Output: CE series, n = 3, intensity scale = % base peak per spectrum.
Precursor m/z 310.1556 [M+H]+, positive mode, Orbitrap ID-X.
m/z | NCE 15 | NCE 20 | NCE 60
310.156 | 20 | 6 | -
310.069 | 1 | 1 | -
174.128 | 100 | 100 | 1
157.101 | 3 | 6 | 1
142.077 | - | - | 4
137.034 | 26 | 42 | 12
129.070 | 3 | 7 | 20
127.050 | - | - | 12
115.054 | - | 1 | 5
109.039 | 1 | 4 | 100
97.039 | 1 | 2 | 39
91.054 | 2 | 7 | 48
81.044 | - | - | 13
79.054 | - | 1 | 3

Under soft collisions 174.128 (C12H16N+) leads; under hard collisions 109.039 (C5H5N2O+) leads.
Main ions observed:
174.128 C12H16N+; 137.034 C6H5N2O2+; 129.070 C10H9+; 109.039 C5H5N2O+; 97.039 C4H5N2O+; 91.054 C7H7+; 81.044 C4H5N2+
Formula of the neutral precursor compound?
C18H19N3O2
Write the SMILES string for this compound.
O=C(Cn1ncccc1=O)N1CC2(CC(c3ccccc3)C2)C1
